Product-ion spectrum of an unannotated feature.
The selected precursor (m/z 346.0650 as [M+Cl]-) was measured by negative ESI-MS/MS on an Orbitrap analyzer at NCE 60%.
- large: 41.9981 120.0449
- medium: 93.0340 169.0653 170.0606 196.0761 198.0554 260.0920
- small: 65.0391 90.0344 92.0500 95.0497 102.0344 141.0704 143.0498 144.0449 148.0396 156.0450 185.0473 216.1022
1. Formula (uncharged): C15H15F2NO4
2. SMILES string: FC1(F)C2CCCOC21CNC(=O)c1cccc(C(=O)O)c1
